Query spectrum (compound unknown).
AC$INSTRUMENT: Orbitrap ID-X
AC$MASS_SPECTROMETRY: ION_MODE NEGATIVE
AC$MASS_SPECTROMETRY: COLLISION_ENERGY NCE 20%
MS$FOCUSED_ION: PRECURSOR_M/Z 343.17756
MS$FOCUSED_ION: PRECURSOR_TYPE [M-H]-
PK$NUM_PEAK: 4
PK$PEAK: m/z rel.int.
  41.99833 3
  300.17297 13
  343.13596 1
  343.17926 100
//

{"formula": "C18H24N4O3", "smiles": "CC1(c2cccc(NC(=O)CCC3CCNCC3)c2)NC(=O)NC1=O"}
